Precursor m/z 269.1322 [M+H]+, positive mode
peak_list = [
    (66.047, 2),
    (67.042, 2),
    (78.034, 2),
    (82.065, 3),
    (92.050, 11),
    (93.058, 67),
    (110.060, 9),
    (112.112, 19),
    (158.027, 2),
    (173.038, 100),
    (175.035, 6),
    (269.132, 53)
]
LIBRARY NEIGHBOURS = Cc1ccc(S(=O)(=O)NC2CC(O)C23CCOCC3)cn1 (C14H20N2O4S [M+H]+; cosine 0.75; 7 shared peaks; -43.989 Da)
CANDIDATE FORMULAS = C13H17F5 (-0.4 ppm), C13H20N2O2S (+1.4 ppm), C8H21ClN6S (+4.6 ppm), C14H21O3P (+7.8 ppm), C15H18F2O2 (-9.6 ppm); 19 CHNOPSFCl formulas within 10 ppm
FORMULA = C13H20N2O2S
PRECURSOR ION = C13H21N2O2S+
SMILES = CCC1CCCC1NS(=O)(=O)c1ccc(C)nc1
INSTRUMENT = Bruker timsTOF Pro 2
COLLISION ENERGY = 20/40/60 eV combined
CCS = 165.7
